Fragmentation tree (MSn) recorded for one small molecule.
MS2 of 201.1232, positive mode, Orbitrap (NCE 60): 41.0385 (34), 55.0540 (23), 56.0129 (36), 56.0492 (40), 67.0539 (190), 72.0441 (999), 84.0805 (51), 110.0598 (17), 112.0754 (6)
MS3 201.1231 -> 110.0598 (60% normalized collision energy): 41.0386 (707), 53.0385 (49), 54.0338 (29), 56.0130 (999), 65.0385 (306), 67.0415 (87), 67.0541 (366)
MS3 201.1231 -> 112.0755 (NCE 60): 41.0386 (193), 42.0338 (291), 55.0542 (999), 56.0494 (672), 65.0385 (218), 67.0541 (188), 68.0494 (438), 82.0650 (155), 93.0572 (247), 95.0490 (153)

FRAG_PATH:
C9H17N2O3+ -(C3H9NO2)-> C6H8NO+
C9H17N2O3+ -(C3H7NO2)-> C6H10NO+
Q: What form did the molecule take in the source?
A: [M+H]+
Q: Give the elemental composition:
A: C9H16N2O3
Q: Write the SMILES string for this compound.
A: CN(C)C(=O)N1CCC(C(=O)O)CC1
